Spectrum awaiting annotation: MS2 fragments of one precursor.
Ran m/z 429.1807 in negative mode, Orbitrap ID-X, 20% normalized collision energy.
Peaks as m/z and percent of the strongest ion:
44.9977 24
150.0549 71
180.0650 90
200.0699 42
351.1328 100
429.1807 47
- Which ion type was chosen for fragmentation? [M-H]-
- What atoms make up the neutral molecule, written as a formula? C26H26N2O4
- Please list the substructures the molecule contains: amide, methoxy, benzene ring, indole
- Annotation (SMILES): COc1ccc(OCC(=O)NCC(c2ccc(OC)cc2)c2c[nH]c3ccccc23)cc1
